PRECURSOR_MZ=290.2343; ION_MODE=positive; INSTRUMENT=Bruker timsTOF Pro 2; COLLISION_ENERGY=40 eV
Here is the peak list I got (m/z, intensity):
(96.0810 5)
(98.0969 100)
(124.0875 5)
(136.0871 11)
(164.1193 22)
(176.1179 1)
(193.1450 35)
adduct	[M+H]+
neutral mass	289.2266
formula	C16H27N5
rdbe	6
groups	secondary amine, tertiary amine, piperidine
smiles	C1CC(c2nnc3n2CCC3)CN(CC2CCNCC2)C1
name	1-[(piperidin-4-yl)methyl]-3-{5H,6H,7H-pyrrolo[2,1-c][1,2,4]triazol-3-yl}piperidine
